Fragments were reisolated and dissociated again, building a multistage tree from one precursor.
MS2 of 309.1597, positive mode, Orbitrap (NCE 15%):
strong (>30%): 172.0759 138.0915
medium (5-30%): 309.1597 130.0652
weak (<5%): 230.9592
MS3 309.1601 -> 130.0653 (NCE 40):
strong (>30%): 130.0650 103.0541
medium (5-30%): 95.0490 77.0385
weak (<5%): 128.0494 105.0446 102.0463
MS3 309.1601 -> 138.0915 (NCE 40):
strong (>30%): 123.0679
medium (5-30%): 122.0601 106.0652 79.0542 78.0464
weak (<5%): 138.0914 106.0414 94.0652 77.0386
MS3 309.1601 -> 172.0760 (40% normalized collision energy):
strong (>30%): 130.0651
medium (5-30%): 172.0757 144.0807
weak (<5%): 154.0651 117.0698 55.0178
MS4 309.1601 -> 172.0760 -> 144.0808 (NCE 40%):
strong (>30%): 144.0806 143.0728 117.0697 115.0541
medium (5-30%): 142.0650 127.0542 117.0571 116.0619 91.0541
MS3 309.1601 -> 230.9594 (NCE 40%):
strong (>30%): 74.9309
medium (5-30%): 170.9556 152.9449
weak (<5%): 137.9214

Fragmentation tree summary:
C19H21N2O2+ -(C10H13NO2)-> C9H8N+
C19H21N2O2+ -(C11H9NO)-> C8H12NO+
C19H21N2O2+ -(C8H11NO)-> C11H10NO+ -(CO)-> C10H10N+
adduct	[M+H]+
formula	C19H20N2O2
name	3-(1H-INDOL-4-YL)-N-(2-METHOXY-5-METHYLPHENYL)PROPANAMIDE
smiles	COc1ccc(C)cc1NC(=O)CCc1cccc2[nH]ccc12
